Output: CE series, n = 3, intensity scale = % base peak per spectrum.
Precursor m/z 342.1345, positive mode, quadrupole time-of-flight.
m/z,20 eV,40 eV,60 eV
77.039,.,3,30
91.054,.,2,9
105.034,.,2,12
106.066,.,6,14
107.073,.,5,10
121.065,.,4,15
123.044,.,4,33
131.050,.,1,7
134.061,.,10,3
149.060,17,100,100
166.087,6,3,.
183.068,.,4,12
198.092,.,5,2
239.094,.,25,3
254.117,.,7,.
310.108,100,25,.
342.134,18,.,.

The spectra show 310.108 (C18H16NO4+) as the strongest signal at low energy, with 149.060 (C9H9O2+) taking its place at high energy.
Q: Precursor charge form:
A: [M+H]+
Q: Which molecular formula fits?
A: C19H19NO5
Q: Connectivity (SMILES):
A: COC(=O)c1ccc(C)c(NC(=O)Cc2ccc3c(c2)OCCO3)c1
